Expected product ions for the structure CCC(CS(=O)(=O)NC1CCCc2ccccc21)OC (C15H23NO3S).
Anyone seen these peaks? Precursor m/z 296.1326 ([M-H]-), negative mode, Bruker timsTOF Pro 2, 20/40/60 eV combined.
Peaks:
61.972[30]; 63.963[25]; 78.972[117]; 79.981[110]; 134.026[24]; 134.028[22]; 166.054[999]; 264.101[22]; 296.132[938]
Collision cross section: 170.6
